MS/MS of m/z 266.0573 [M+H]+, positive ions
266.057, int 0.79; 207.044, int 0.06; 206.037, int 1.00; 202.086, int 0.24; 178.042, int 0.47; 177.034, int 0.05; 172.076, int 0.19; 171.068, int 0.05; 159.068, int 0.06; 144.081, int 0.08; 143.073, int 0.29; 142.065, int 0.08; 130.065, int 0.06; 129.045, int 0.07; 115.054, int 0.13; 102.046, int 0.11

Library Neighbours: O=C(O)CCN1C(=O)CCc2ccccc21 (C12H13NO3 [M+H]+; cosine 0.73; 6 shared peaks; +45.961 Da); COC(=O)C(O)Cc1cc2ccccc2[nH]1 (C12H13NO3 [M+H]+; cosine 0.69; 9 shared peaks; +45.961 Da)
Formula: C13H12ClNO3
Fragments: 206.037 C11H9ClNO+, 202.086 C12H12NO2+, 178.042 C10H9ClN+, 172.076 C11H10NO+, 143.073 C10H9N+
Smiles: COC(=O)C(O)c1c(C)nc2ccccc2c1Cl
Instrument: Orbitrap ID-X, MSn scans merged into one pseudo-MS2
Collision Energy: merged NCE 20/40/45/60
